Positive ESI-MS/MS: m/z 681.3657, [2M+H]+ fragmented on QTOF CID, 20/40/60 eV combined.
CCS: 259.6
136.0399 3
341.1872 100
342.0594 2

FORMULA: C20H24N2O3
SMILES: COc1ccc(CC2CCN(C(=O)c3ccn(C)c(=O)c3)CC2)cc1
